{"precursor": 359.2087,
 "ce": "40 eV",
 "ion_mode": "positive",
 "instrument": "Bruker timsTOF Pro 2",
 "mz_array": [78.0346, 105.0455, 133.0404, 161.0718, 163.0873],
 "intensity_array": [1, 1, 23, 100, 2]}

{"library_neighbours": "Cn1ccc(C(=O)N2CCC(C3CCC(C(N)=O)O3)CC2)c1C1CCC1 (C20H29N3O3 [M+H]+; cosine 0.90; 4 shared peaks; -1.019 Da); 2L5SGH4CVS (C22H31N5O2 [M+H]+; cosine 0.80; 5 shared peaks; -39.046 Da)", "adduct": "[M+H]+", "candidate_formulas": "C12H32ClN6O2P (+0.4 ppm), C18H31ClN2O3 (-2.5 ppm), C19H26N4O3 (+2.6 ppm), C13H31ClN4O5 (+8.7 ppm), C12H31N4O6P (+9.2 ppm); 43 CHNOPSFCl formulas within 10 ppm", "formula": "C19H26N4O3", "smiles": "NC(=O)C1CCC(C2CCN(C(=O)c3ccc(N4CCC4)nc3)CC2)O1"}
